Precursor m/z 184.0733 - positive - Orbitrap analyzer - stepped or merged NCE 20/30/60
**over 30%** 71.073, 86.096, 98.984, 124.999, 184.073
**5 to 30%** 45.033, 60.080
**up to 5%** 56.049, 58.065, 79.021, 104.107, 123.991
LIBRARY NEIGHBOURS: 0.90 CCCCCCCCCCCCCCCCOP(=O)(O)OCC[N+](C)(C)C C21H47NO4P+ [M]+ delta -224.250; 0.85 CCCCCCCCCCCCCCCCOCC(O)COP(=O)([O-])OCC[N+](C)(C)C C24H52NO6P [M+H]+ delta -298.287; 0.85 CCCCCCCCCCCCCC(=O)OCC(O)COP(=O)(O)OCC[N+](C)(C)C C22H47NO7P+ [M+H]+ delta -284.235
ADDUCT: [M]+
FORMULA: C5H15NO4P+
PRECURSOR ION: C5H15NO4P+
DIAGNOSTIC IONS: 104.107 = choline, 60.080 = protonated trimethylamine, 58.065 = dimethyliminium
CLASS: Organonitrogen compounds
NAME: phosphocholine
SMILES: C[N+](C)(C)CCOP(=O)(O)O
MAIN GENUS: Homo
